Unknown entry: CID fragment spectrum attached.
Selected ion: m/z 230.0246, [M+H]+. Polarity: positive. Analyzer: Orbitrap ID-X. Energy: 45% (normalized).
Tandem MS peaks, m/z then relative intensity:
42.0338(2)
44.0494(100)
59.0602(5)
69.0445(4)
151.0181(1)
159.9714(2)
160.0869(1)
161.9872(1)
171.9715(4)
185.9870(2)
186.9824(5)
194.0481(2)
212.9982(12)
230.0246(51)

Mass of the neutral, [M+H]+ basis: 230.0246 - 1.0073 = 229.0173 Da
5 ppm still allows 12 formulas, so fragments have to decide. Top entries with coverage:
C10H6F3NS +0.1 ppm, 84%
C9H9Cl2N3 -0.1 ppm, 100%
C5H12NO5PS -0.2 ppm, 84%
C6H12ClNO4S -1.0 ppm, 85%
C6H12ClNO4S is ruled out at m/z 69.0445, a fragment that C9H9Cl2N3 explains as C3H5N2+.
Selected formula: C9H9Cl2N3 (error -0.1 ppm, RDBE 6).
Going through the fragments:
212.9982 C9H7Cl2N2+, loss of ammonia (H3N)
186.9824 C7H5Cl2N2+, loss of C2H5N
171.9715 C7H4Cl2N+, loss of C2H6N2
69.0445 C3H5N2+, loss of C6H5Cl2N
44.0494 C2H6N+, loss of C7H4Cl2N2
Confirmed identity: clonidine, C9H9Cl2N3, Clc1cccc(Cl)c1NC1=NCCN1
Identify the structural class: Benzenoids > Benzene and substituted derivatives > Halobenzenes
